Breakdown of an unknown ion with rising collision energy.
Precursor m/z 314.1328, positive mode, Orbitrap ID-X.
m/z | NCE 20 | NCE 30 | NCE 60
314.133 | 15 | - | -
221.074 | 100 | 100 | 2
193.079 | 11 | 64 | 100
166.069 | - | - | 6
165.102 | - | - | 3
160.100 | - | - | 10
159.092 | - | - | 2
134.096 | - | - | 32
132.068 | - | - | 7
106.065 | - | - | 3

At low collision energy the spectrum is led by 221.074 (C11H13N2OS+); at high energy, 193.079 (C10H13N2S+) takes over.
Question: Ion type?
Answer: [M+H]+
Question: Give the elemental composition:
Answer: C17H19N3OS
Question: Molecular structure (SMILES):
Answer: Cc1nc(SCC(=O)Nc2ccccc2)nc2c1CCCC2
Question: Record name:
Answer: 2-[(4-methyl-5,6,7,8-tetrahydroquinazolin-2-yl)sulfanyl]-N-phenylacetamide
